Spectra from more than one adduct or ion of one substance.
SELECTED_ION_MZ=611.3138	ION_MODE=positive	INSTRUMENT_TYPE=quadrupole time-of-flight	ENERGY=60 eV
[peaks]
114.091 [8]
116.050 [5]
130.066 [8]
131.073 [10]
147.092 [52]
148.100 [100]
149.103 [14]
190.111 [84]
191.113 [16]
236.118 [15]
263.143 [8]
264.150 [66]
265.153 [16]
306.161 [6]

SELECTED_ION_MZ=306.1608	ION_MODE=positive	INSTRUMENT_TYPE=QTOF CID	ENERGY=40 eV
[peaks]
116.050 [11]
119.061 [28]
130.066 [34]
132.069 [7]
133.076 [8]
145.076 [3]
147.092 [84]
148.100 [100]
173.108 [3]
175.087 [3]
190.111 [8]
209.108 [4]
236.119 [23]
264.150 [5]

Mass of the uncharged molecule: 305.1533 from 611.3138 as [2M+H]+; 305.1535 from 306.1608 as [M+H]+.
Q: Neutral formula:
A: C19H19N3O
Q: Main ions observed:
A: from the [2M+H]+ precursor, 264.150 C17H18N3+, 236.118 C15H14N3+, 148.100 C9H12N2+, 147.092 C9H11N2+, 131.073 C9H9N+
Q: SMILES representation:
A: CC(=O)N1CCCN(Cc2cccc(C#N)c2)c2ccccc21
